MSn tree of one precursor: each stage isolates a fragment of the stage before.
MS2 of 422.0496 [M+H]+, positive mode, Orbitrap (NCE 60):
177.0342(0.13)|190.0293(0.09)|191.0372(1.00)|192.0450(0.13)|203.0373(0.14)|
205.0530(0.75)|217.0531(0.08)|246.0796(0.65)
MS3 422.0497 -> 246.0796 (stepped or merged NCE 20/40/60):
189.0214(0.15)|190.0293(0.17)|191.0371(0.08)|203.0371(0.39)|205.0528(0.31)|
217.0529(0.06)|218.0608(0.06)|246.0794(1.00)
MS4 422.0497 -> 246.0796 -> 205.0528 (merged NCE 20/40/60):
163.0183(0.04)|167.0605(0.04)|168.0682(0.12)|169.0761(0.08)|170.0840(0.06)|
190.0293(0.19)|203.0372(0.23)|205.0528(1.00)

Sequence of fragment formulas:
C19H18Cl2N3O2S+ -(C6H5ClO2S)-> C13H13ClN3+ -(C2H3N)-> C11H10ClN2+
- What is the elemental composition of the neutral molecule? C19H17Cl2N3O2S
- How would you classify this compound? Piperazines
- Structure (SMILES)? O=S(=O)(c1ccc(Cl)cc1)N1CCN(c2ccnc3cc(Cl)ccc23)CC1
